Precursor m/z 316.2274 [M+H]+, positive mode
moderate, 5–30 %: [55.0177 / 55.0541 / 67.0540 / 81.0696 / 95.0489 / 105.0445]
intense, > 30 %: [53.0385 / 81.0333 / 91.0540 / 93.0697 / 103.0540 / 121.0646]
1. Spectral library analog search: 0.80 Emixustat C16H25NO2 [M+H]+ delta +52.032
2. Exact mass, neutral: 315.2198
3. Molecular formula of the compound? C20H29NO2
4. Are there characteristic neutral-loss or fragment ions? 91.0540 = benzyl/tropylium
5. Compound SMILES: CCCCCCCC=CC=CC(=O)NCCc1ccc(O)cc1
6. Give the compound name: (2E,4E)-N-[2-(4-hydroxyphenyl)ethyl]dodeca-2,4-dienamide
7. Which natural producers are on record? Anacyclus pyrethrum
8. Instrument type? Orbitrap ID-X
9. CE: NCE 60
